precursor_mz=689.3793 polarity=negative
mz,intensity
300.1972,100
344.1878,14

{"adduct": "[2M-H]-", "formula": "C20H27NO4", "fragments": "344.1878 C20H26NO4-; 300.1972 C19H26NO2-", "smiles": "CC1(C)CCc2ccccc2C(NC(=O)C2(C(=O)O)CCOCC2)C1", "instrument": "Bruker timsTOF Pro 2", "collision_energy": "40 eV", "ccs": "261.3"}
